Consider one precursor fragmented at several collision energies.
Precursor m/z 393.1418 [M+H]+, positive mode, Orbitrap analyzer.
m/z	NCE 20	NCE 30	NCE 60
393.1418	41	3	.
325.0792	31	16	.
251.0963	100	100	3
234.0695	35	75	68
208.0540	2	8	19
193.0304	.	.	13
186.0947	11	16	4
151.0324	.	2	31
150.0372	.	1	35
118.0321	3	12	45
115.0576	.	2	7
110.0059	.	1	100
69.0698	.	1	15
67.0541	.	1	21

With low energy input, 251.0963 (C11H15N4OS+) is the prominent product ion; with high energy input, 110.0059 (C5H4NS+) is.
{"fragments": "325.0792 C13H17N4O2S2+, 251.0963 C11H15N4OS+, 234.0695 C11H12N3OS+, 208.0540 C9H10N3OS+, 193.0304 C8H7N3OS+, 186.0947 C9H16NOS+, 118.0321 C4H8NOS+, 110.0059 C5H4NS+", "formula": "C18H24N4O2S2", "smiles": "S(CC(=O)NCCn1nc(-c2cccs2)n(C2CC2)c1=O)C1CCCC1"}
